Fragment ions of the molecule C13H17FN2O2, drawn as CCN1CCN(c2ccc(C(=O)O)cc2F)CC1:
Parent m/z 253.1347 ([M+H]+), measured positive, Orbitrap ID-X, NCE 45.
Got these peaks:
s (over 30%) at m/z 72.0803 [C4H10N+], 182.0608 [C9H9FNO2+].
m (5 to 30%) at m/z 44.0493 [C2H6N+], 84.0803 [C5H10N+], 91.0538, 118.0647 [C8H8N+], 138.0710 [C8H9FN+], 253.1341 [C13H18FN2O2+].
